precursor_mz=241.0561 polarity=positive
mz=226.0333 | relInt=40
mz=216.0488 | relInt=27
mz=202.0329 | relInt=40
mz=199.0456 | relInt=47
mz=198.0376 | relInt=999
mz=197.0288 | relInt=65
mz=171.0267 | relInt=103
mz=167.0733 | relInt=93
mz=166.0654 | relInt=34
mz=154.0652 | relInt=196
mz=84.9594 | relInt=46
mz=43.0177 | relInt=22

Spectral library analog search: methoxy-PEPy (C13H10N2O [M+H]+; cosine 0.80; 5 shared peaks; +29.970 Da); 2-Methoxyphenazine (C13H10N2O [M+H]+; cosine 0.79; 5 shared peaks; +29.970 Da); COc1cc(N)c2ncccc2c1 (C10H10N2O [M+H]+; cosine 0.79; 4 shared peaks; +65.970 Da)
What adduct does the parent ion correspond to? [M]+
Formula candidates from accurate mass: C6H13ClFN5S (+0.9 ppm), C8H10F3NO4 (+1.9 ppm), C14H11NOS (+2.1 ppm), C9H6F3N5 (-3.7 ppm), C6H15N3O3S2 (+4.8 ppm); 6 CHNOPSFCl formulas within 5 ppm
Formula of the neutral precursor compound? C14H11NOS
Identify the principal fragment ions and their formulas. 226.0333 C13H8NOS+; 199.0456 C12H9NS+; 198.0376 C12H8NS+; 167.0733 C12H9N+; 166.0654 C12H8N+
Structural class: Organoheterocyclic compounds > Benzothiazines > Phenothiazines
Q: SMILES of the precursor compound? CC(=O)c1ccc2c(c1)Nc1ccccc1S2
Substance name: 2-Acetylphenothiazine
Instrument: Orbitrap ID-X
CE: NCE 60
